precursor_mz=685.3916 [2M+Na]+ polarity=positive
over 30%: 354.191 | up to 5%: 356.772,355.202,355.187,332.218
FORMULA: C17H25N5O2
INSTRUMENT: Bruker timsTOF Pro 2
COLLISION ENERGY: 20/40/60 eV combined
